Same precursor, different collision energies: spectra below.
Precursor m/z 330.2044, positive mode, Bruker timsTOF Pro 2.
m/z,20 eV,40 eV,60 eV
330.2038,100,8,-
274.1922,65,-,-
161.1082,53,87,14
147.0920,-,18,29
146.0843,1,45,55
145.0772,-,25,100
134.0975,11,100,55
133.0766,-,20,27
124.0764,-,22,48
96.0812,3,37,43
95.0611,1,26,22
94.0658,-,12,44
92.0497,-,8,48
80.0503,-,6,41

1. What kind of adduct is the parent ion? [M+H]+
2. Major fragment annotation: 161.1082 C10H13N2+, 147.0920 C9H11N2+, 146.0843 C9H10N2+, 134.0975 C9H12N+, 133.0766 C8H9N2+, 124.0764 C7H10NO+, 96.0812 C6H10N+, 94.0658 C6H8N+
3. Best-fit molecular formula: C16H23N7O
4. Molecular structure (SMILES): CC1CC(CNC(=O)CC2CCC2)CN1c1ccc2nnnn2n1
